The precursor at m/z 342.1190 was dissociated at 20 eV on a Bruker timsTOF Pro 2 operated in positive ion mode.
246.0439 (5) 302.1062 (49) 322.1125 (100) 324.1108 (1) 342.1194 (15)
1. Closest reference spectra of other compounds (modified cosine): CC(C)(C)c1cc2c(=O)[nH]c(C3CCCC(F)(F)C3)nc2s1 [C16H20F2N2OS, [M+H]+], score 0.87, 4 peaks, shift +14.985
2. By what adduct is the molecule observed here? [M+H]+
3. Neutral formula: C16H18ClF2N3O
4. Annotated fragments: 322.1125 C16H18ClFN3O+, 302.1062 C16H17ClN3O+, 246.0439 C12H9ClN3O+
5. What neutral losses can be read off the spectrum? FH (hydrogen fluoride) to 322.1125
6. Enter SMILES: Cc1cc(Cl)ccc1NC(=O)c1nn(CC(C)C)cc1C(F)F
